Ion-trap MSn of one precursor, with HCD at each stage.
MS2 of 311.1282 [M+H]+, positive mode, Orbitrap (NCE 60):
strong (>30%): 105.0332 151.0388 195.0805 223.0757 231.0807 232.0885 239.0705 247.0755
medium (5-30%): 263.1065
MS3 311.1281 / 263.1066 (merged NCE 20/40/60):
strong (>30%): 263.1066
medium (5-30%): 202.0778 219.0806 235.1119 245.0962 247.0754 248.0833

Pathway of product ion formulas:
C19H19O4+, minus CH4O2 gives C18H15O2+
State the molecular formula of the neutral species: C19H18O4
Which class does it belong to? Benzenoids > Phenanthrenes and derivatives > Phenanthrols
Write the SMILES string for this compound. CC1Cc2ccc3c(c2C(O)C1)C(=O)c1cccc(O)c1C3O
